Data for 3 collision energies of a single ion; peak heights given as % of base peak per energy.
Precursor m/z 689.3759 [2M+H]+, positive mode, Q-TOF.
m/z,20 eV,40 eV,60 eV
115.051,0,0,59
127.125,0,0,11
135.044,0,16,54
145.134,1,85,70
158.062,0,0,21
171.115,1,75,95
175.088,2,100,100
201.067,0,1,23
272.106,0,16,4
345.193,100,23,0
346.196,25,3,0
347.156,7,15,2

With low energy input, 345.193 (C18H25N4O3+) is the prominent product ion; with high energy input, 175.088 (C10H11N2O+) is.
FRAGMENTS: 345.193 C18H25N4O3+; 201.067 C11H9N2O2+; 175.088 C10H11N2O+; 171.115 C8H15N2O2+; 158.062 C10H8NO+; 145.134 C7H17N2O+; 127.125 C7H15N2+; 115.051 C4H7N2O2+
FORMULA: C18H24N4O3
SMILES: CCC(C)NC(=O)CCNC(=O)NCc1cc(-c2ccccc2)no1
NAME: N-(butan-2-yl)-3-({[(3-phenyl-1,2-oxazol-5-yl)methyl]carbamoyl}amino)propanamide
